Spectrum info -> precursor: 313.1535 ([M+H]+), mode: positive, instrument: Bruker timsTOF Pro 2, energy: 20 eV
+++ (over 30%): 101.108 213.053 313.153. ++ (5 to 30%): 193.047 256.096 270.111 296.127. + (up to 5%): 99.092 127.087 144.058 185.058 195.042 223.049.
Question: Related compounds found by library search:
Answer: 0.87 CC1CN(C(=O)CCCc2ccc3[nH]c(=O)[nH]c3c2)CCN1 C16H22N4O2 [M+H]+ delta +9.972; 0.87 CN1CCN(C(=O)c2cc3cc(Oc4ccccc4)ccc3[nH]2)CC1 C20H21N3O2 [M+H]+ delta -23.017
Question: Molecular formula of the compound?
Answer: C16H19F3N2O
Question: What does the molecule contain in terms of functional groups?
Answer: amide, secondary amine, benzene ring, piperazine, trifluoromethyl
Question: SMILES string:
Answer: CC1CNCCN1C(=O)C1CC1c1cccc(C(F)(F)F)c1
